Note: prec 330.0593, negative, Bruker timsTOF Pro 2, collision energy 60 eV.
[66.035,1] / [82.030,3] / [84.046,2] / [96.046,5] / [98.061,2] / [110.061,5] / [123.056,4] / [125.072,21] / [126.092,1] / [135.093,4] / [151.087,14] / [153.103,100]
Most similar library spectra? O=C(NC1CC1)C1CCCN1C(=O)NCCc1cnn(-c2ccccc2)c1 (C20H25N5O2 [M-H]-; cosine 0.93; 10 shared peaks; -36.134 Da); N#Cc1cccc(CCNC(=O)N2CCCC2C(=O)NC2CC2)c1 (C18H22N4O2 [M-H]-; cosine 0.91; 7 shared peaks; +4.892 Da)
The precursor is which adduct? [M-H]-
Proposed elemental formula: C12H17N3O4S2
Peak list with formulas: 153.103 C8H13N2O-; 151.087 C8H11N2O-; 135.093 C8H11N2-; 125.072 C6H9N2O-; 123.056 C6H7N2O-; 110.061 C6H8NO-; 96.046 C5H6NO-
Groups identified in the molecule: amide; sulfonamide; pyrrolidine; thiazole
Molecular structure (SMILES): Cc1[nH]c(=O)sc1S(=O)(=O)N1CCCC1C(=O)NC1CC1
